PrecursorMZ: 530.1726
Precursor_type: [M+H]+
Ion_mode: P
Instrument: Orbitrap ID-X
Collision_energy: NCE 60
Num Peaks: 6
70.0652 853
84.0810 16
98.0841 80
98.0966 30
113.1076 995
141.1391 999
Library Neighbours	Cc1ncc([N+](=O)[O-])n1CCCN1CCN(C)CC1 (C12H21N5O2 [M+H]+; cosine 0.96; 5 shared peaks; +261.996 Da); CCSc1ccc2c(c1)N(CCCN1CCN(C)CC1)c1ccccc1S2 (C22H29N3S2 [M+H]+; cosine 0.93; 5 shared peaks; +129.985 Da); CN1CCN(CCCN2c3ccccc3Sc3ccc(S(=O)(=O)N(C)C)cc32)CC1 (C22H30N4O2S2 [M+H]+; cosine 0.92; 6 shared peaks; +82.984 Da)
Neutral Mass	529.1647
Candidate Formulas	C14H34ClFN7O7PS (+0.5 ppm), C19H28ClF4N7O2S (+0.6 ppm), C26H29Cl2N5O3 (+1.1 ppm); 234 CHNOPSFCl formulas within 5 ppm
Formula	C26H29Cl2N5O3
Class	Aminoquinolines and derivatives
Smiles	C(CCOc1cc2ncc(C#N)c(Nc3cc(OC)c(Cl)cc3Cl)c2cc1OC)N1CCN(C)CC1
Name	Bosutinib
